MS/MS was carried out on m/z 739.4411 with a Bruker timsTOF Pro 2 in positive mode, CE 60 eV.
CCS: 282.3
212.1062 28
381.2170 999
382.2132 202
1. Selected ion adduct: [2M+Na]+
2. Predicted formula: C21H30N2O3
3. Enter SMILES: O=C(CC1(O)CCCN(Cc2ccccc2)C1)N1CC2(CCCOC2)C1
4. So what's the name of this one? 2-(1-benzyl-3-hydroxypiperidin-3-yl)-1-{6-oxa-2-azaspiro[3.5]nonan-2-yl}ethan-1-one
